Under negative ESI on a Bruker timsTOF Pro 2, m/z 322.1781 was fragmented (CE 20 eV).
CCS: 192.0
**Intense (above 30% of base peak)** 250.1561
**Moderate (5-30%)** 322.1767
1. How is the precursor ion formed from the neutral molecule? [M-H]-
2. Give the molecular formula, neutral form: C16H25N3O4
3. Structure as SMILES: CC(C)c1cc(C(=O)N(CCC(=O)O)C2CCOCC2)nn1C
